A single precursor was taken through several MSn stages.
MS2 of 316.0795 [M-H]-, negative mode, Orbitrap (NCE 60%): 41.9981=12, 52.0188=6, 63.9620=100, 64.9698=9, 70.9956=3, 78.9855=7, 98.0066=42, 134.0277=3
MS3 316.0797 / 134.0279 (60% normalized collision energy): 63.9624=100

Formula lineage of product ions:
C12H18N3O3S2-, minus C8H10N2OS gives C4H8NO2S-
{"formula": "C12H19N3O3S2", "smiles": "CCC(NC(=O)N1CCS(=O)(=O)CC1)c1nc(C)cs1"}
